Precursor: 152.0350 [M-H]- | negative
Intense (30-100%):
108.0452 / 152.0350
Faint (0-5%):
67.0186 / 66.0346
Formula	C7H7NO3
Fragments	108.0452 C6H6NO-
Neutral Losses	CO2 (carbon dioxide) to 108.0452
Smiles	c1(N)ccc(C(=O)O)c(O)c1
Name	4-Aminosalicylic acid
Instrument	Orbitrap ID-X
Collision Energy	NCE 20%
